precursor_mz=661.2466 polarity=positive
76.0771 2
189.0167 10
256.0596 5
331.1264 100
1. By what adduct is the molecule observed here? [2M+H]+
2. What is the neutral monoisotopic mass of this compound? 330.1191
3. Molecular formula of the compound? C15H17F3N2O3
4. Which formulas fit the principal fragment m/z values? 331.1264 C15H18F3N2O3+
5. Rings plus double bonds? 7
6. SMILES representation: CN1CCOC2CN(C(=O)c3ccccc3OC(F)(F)F)CC21
7. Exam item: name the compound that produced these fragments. (4aS,7aR)-4-methyl-6-[2-(trifluoromethoxy)benzoyl]-octahydropyrrolo[3,4-b][1,4]oxazine
8. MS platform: Bruker timsTOF Pro 2
9. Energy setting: 40 eV
10. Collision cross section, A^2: 245.2
